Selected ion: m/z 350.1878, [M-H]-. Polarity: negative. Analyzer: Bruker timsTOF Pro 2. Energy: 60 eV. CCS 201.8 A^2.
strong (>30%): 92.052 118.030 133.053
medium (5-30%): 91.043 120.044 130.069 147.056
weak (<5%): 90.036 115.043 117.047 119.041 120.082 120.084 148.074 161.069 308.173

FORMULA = C21H25N3O2
GROUPS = amide, aniline nitrogen, benzene ring, piperazine
SMILES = CC(=O)Nc1ccc(C(=O)N2CCN(c3cccc(C)c3C)CC2)cc1
